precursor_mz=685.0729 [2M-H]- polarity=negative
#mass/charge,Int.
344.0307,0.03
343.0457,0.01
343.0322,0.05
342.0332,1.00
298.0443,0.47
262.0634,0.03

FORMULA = C13H14ClN3O4S
INSTRUMENT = Bruker timsTOF Pro 2
COLLISION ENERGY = 20 eV
CCS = 238.4
